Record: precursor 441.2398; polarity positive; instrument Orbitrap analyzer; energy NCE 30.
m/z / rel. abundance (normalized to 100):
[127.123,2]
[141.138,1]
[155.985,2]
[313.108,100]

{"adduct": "[M+H]+", "neutral_mass": "440.2325", "formula": "C26H28N6O", "fragments": "313.108 C19H13N4O+", "smiles": "CC(C)N1CCN(Cc2cnc(-c3cc(-c4cccc5[nH]ccc45)cc4[nH]ncc34)o2)CC1", "name": "nemiralisib"}
